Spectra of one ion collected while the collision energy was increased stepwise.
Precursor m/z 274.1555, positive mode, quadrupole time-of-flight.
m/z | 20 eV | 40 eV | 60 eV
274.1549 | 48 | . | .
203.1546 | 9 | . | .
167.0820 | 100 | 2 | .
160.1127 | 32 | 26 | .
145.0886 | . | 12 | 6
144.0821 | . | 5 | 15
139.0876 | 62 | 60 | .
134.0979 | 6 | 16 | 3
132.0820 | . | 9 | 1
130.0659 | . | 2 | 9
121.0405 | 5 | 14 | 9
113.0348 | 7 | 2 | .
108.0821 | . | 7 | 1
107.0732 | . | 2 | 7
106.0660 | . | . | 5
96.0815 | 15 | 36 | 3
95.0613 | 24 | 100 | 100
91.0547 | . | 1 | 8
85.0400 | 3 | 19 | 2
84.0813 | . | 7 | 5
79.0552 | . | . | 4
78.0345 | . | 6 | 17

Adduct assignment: [M+H-H2O]+
Deduce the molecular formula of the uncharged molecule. C15H21N3O3
2D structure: CC1(C)CC(NCc2nc(-c3ccoc3)no2)C(C)(C)O1
